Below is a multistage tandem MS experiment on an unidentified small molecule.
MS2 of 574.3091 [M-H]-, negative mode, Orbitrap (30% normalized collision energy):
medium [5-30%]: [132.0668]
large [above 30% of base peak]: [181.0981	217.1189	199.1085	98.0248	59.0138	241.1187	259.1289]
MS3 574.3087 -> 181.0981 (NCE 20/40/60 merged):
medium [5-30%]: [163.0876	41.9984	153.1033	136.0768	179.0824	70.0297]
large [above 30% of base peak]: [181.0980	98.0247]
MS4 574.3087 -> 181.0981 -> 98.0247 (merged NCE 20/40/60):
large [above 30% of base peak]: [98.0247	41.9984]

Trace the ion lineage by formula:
C25H44N5O10- -(C16H31N3O8)-> C9H13N2O2- -(C5H9N)-> C4H4NO2-
Question: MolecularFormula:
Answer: C25H45N5O10
Question: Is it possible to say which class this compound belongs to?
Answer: Lipids and lipid-like molecules > Fatty Acyls > Fatty amides
Question: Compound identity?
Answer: MFO-1
Question: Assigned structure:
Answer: CC(=O)N(O)CCCCCNC(=O)CCC(=O)N(O)CCCCCNC(=O)CCC(=O)N(O)CCCCC(=O)O
